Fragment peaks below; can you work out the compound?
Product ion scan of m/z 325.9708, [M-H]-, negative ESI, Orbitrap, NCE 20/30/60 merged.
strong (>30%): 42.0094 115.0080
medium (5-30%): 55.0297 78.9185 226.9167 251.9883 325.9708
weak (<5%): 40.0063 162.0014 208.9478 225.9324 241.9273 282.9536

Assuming [M-H]-, what neutral mass results? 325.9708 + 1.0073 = 326.9781 Da.
Allowing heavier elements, C10H10BrN5OS fits at -2.7 ppm (RDBE 8).
MS2 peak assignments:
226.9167 C8H4BrOS-, loss of C2H5N5
162.0014 C8H4NOS-, loss of C2H5BrN4
115.0080 C2H3N4S-, loss of C8H6BrNO
78.9185 Br-, loss of C10H9N5OS; bromide
Structure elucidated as Cn1nnnc1SCC(=O)Nc1cccc(Br)c1; its formula is C10H10BrN5OS.
